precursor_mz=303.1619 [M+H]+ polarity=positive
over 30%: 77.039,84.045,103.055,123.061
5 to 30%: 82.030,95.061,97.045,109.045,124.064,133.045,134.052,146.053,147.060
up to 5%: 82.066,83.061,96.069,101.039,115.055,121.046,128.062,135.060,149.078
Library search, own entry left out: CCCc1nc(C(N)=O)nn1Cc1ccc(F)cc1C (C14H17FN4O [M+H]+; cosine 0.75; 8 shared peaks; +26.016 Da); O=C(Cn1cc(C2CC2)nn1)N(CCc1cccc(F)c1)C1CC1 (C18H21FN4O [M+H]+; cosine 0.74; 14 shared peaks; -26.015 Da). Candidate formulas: C16H19FN4O (+1.1 ppm), C15H26O4S (-1.8 ppm), C13H20F2N4O2 (-2.7 ppm), C8H23FN6O3S (+3.3 ppm), C19H18N4 (+4.9 ppm); 24 CHNOPSFCl formulas within 10 ppm. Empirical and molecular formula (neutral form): C16H19FN4O. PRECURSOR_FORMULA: C16H20FN4O+. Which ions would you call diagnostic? 109.045 = fluorobenzyl. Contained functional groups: amide, benzene ring, piperidine, aryl fluoride. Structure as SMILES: Cc1cc(F)ccc1C1CCN(C(=O)c2cn(C)nn2)CC1. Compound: 4-(4-fluoro-2-methylphenyl)-1-(1-methyl-1H-1,2,3-triazole-4-carbonyl)piperidine. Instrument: Bruker timsTOF Pro 2. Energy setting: 60 eV. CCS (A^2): 174.9.
